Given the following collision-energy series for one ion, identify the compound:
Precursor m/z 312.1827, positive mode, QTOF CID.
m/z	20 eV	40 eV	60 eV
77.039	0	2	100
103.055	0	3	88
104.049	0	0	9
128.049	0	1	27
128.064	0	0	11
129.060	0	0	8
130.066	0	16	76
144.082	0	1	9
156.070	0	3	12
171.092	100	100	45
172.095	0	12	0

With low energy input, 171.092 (C11H11N2+) is the prominent product ion; with high energy input, 77.039 (C6H5+) is.
Adduct	[M+H]+
Fragments	171.092 C11H11N2+, 156.070 C10H8N2+, 128.049 C9H6N+, 77.039 C6H5+
Formula	C17H21N5O
Name	5-tert-butyl-N-[(3-methyl-1-phenyl-1H-pyrazol-4-yl)methyl]-1,3,4-oxadiazol-2-amine
Smiles	Cc1nn(-c2ccccc2)cc1CNc1nnc(C(C)(C)C)o1
